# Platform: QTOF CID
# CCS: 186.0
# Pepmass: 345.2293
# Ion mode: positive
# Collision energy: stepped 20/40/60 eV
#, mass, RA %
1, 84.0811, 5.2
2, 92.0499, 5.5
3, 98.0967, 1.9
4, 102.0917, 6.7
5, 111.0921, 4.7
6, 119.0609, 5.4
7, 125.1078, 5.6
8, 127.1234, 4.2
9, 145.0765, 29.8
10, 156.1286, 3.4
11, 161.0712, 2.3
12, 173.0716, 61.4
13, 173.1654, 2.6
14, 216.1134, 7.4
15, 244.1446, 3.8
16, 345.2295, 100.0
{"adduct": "[M+H]+", "neutral_mass": "344.2212", "precursor_ion": "C19H29N4O2+", "fragments": "216.1134 C12H14N3O+; 173.0716 C10H9N2O+; 145.0765 C9H9N2+", "formula": "C19H28N4O2", "rdbe": "8", "groups": "alcohol, tertiary amine, pyridine, piperazine, pyrimidine", "smiles": "CCC1CN(Cc2cc(=O)n3cccc(C)c3n2)CCN1CC(C)O", "name": "2-{[3-ethyl-4-(2-hydroxypropyl)piperazin-1-yl]methyl}-9-methyl-4H-pyrido[1,2-a]pyrimidin-4-one"}
